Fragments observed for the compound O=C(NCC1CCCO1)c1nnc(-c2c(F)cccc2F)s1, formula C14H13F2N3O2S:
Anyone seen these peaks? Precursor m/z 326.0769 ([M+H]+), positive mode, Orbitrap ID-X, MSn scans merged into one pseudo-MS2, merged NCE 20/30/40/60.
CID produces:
MEDIUM (5-30%):
67.0541 [C5H7+] 85.0647 [C5H9O+] 100.0181 148.0304 172.0027 196.9979 [C8H3F2N2S+] 243.0034
TALL (30-100%):
139.0227 140.0305 199.0135 [C8H5F2N2S+] 242.0194 [C9H6F2N3OS+] 326.0771 [C14H14F2N3O2S+]
